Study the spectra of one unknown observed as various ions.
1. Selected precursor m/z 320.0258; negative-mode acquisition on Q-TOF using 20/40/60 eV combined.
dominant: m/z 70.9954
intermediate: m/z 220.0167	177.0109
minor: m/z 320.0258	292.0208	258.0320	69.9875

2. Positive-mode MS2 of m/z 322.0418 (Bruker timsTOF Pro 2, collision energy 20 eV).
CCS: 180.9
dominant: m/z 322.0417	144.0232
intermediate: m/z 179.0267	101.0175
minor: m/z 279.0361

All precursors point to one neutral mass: 321.0331 from 320.0258 as [M-H]-, 321.0345 from 322.0418 as [M+H]+.
formula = C14H12ClN3O2S
fragments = from the [M-H]- precursor, 220.0167 C11H7ClNO2-; 177.0109 C10H6ClO-
smiles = Cc1nnsc1C(=O)NC(C)c1cc2cc(Cl)ccc2o1
